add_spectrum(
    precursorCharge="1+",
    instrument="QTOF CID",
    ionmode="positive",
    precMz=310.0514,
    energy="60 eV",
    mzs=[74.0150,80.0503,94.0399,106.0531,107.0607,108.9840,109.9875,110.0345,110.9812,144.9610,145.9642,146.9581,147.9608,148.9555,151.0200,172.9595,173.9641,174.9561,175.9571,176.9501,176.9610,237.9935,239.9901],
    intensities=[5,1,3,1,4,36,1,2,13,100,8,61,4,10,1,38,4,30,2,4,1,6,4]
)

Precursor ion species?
[M+H]+
Precursor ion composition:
C14H14Cl2N3O+
Annotate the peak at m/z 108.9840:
C6H2Cl+
Identify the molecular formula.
C14H13Cl2N3O
Detected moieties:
amide, benzene ring, imidazole, aryl chloride
Compound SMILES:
O=C(Nc1nccn1CC1CC1)c1ccc(Cl)c(Cl)c1
